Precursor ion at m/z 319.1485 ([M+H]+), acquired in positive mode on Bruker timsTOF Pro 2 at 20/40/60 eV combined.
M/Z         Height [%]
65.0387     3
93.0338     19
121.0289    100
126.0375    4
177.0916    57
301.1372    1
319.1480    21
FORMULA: C17H22N2O2S
SMILES: Cc1nc(CCNC(=O)c2ccc(OCC(C)C)cc2)cs1
